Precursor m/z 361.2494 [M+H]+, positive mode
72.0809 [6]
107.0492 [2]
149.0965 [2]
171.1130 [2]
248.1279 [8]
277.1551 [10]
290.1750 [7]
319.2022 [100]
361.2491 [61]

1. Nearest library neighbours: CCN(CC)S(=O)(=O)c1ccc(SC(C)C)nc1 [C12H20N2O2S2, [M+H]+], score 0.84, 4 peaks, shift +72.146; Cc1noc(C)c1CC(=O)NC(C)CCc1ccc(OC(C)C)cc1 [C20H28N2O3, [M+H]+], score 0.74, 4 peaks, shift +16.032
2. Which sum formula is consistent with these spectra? C21H32N2O3
3. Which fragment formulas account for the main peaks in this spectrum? 319.2022 C18H27N2O3+; 290.1750 C17H24NO3+; 277.1551 C15H21N2O3+; 248.1279 C14H18NO3+; 72.0809 C4H10N+
4. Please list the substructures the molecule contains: amide, lactam, benzene ring
5. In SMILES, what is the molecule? CC(CCc1ccc(OC(C)C)cc1)NC(=O)C1CC(=O)N(C(C)C)C1
6. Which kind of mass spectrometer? Bruker timsTOF Pro 2
7. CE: 20 eV
8. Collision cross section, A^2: 184.5
